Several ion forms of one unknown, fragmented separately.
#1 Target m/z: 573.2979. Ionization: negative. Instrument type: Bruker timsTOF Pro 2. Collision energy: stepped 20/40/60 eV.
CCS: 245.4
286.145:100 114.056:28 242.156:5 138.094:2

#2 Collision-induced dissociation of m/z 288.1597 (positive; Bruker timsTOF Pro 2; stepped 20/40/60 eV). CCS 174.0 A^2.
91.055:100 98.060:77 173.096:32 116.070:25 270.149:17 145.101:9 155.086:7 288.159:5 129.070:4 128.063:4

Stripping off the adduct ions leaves 287.1526 from 573.2979 as [2M-H]-, 287.1524 from 288.1597 as [M+H]+.
{"formula": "C17H21NO3", "fragments": "from the [M+H]+ precursor, 270.149 C17H20NO2+; 173.096 C12H13O+; 116.070 C5H10NO2+; 98.060 C5H8NO+; 91.055 C7H7+", "name": "(1s,3s)-3-[2-(3-phenylcyclobutyl)acetamido]cyclobutane-1-carboxylic acid", "smiles": "O=C(CC1CC(c2ccccc2)C1)NC1CC(C(=O)O)C1"}
